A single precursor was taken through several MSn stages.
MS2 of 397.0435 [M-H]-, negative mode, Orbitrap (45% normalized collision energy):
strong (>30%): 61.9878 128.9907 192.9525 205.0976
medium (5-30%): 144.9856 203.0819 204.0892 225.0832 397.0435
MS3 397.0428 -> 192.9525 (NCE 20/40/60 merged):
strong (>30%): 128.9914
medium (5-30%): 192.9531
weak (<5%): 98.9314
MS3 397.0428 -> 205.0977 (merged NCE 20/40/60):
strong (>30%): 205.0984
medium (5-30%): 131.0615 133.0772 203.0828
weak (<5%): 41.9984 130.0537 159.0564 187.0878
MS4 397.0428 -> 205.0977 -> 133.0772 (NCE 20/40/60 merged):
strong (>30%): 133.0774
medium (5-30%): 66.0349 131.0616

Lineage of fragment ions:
C17H15ClFN2O4S- -(C6H2ClFO2S)-> C11H13N2O2- -(C3H4O2)-> C8H9N2-
Formula	C17H16ClFN2O4S
Smiles	c12cccc(NS(=O)(=O)c3cc(F)ccc3Cl)c1CCN2C(=O)COC
